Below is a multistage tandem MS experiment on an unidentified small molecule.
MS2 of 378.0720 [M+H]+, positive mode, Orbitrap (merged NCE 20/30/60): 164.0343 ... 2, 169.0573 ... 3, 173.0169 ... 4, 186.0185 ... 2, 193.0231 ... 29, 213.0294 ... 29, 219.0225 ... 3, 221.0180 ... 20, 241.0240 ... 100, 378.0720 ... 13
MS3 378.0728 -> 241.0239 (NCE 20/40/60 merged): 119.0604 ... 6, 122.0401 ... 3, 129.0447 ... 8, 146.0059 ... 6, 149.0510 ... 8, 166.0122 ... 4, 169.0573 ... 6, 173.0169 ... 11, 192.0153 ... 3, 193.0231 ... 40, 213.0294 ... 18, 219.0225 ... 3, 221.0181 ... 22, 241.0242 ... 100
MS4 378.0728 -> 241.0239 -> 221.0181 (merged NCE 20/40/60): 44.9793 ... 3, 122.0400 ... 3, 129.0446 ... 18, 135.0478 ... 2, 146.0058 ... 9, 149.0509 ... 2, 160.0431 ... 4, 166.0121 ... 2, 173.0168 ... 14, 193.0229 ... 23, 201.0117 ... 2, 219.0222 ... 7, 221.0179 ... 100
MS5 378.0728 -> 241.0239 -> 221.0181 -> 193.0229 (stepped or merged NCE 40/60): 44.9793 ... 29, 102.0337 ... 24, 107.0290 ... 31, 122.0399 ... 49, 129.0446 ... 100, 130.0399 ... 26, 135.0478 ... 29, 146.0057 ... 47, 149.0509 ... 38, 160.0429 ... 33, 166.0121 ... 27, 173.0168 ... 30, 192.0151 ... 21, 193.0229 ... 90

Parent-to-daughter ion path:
C17H14F2N3O3S+ -(C7H7NO2)-> C10H7F2N2OS+ -(FH)-> C10H6FN2OS+ -(CO)-> C9H6FN2S+
- Formula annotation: C17H13F2N3O3S
- Deduced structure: Cc1cc(C(F)F)nc2sc(C(=O)Nc3ccc4c(c3)OCO4)c(N)c12
